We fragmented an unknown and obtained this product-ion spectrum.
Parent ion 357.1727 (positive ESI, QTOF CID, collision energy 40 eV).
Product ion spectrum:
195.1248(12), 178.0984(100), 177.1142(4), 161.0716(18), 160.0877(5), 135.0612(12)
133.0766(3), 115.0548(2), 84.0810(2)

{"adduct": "[M+H]+", "formula": "C19H21FN4O2", "smiles": "NC(=O)c1cn[nH]c1C1CCCCN1C(=O)CC=Cc1cccc(F)c1"}
